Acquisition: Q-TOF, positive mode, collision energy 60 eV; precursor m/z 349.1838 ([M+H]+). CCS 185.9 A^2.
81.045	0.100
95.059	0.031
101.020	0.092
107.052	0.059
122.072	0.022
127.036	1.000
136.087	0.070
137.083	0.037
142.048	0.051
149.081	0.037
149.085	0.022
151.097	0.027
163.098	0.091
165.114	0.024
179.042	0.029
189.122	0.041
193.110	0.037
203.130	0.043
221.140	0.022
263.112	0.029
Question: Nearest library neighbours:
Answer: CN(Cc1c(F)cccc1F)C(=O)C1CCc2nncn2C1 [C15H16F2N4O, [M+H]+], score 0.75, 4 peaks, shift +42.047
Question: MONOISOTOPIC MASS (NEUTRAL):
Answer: 348.1762
Question: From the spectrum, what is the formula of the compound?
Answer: C18H22F2N4O
Question: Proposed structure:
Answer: CN(Cc1ccc(F)c(F)c1)c1cc(N2CCC(C)(O)CC2)ncn1
Question: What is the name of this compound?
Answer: 1-(6-{[(3,4-difluorophenyl)methyl](methyl)amino}pyrimidin-4-yl)-4-methylpiperidin-4-ol
